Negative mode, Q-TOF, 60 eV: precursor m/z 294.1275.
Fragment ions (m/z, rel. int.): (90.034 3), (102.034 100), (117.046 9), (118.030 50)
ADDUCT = [M-H]-
FORMULA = C14H21N3O2S
SMILES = CC(C)CC(C)(CN)NS(=O)(=O)c1ccc(C#N)cc1
